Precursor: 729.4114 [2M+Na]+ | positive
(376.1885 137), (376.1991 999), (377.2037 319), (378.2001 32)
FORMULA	C21H27N3O2
FRAGMENTS	376.1991 C21H27N3NaO2+
INSTRUMENT	Bruker timsTOF Pro 2
COLLISION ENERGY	stepped 20/40/60 eV
CCS	274.6
